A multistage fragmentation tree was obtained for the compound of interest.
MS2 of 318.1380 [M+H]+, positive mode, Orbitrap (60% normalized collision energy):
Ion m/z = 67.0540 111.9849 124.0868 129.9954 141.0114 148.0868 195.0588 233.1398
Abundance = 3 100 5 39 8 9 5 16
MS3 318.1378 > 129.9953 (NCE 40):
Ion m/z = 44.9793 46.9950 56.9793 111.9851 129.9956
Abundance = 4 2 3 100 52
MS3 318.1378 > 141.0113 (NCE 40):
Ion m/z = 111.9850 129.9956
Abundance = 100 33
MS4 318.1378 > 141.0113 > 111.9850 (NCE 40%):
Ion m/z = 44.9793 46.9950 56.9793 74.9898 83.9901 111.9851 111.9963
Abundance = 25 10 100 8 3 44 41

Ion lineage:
C15H20N5OS+ -(C10H15N3)-> C5H5N2OS+ -(CH3N)-> C4H2NOS+
{"formula": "C15H19N5OS", "smiles": "Cc1cnc(N(C)C2CCCN(C(=O)c3cscn3)C2)nc1"}
